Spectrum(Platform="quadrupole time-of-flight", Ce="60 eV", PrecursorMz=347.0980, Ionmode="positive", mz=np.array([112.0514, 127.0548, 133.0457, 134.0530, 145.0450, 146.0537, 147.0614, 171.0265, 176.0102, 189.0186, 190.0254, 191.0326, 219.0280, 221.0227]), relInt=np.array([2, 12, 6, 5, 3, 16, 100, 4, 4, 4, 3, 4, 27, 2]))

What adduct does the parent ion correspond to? [M+H]+. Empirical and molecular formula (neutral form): C16H15FN4O2S. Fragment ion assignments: 219.0280 C12H8FOS+, 189.0186 C11H6FS+, 171.0265 C11H7S+. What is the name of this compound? 4-(4-fluorophenyl)-5-methyl-N-[2-(5-oxo-4,5-dihydro-1H-1,2,4-triazol-3-yl)ethyl]thiophene-2-carboxamide. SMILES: Cc1sc(C(=O)NCCc2n[nH]c(=O)[nH]2)cc1-c1ccc(F)cc1.
